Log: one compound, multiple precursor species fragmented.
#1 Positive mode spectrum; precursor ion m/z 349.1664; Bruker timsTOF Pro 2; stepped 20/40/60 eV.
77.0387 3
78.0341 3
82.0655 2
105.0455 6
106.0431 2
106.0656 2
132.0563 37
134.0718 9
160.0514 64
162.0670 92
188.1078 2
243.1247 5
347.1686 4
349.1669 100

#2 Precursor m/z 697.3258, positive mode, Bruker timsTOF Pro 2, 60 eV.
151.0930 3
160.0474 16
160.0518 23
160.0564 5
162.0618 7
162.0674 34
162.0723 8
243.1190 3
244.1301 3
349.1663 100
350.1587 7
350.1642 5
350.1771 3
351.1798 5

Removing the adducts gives 348.1591 from 349.1664 as [M+H]+; 348.1593 from 697.3258 as [2M+H]+.
- Determine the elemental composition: C20H20N4O2
- Formula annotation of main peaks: from the [M+H]+ precursor, 243.1247 C13H15N4O+, 162.0670 C8H8N3O+, 160.0514 C8H6N3O+, 134.0718 C7H8N3+, 132.0563 C7H6N3+
- What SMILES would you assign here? c1cccc2c1CCC1(CCN(C(=O)c3cnc4n[nH]c(C)c4c3)C1)O2
